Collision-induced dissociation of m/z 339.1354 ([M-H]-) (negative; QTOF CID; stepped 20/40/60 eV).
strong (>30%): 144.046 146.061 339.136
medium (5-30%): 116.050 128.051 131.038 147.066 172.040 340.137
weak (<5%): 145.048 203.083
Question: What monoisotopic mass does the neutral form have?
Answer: 340.1423
Question: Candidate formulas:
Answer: C19H20N2O4 (+1.1 ppm), C9H18F2N8O4 (+2.3 ppm), C13H21N6O3P (+4.1 ppm), C13H29N2O2PS2 (+5.5 ppm), C12H25N2O7P (+8.1 ppm); 62 CHNOPSFCl formulas within 10 ppm
Question: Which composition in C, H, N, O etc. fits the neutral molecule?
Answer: C19H20N2O4
Question: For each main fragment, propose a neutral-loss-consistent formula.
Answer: 172.040 C10H6NO2-, 146.061 C9H8NO-, 144.046 C9H6NO-, 131.038 C8H5NO-, 128.051 C9H6N-, 116.050 C8H6N-
Question: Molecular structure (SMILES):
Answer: O(C)c1cc(OC)ccc1CNC(=O)C1CC(=O)Nc2ccccc21
